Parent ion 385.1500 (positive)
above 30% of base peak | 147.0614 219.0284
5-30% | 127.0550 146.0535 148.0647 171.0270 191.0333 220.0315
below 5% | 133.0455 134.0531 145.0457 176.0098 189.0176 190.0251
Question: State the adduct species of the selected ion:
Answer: [M+H]+
Question: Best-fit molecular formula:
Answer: C20H21FN4OS
Question: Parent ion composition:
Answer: C20H22FN4OS+
Question: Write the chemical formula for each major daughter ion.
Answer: 219.0284 C12H8FOS+; 191.0333 C11H8FS+; 190.0251 C11H7FS+; 189.0176 C11H6FS+; 176.0098 C10H5FS+
Question: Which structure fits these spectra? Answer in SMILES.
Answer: c1(C(=O)N2CCN(c3cnn(C)c3)CC2)cc(-c2ccc(F)cc2)c(C)s1
Question: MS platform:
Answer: Bruker timsTOF Pro 2
Question: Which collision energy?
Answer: 60 eV
Question: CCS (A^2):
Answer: 201.1
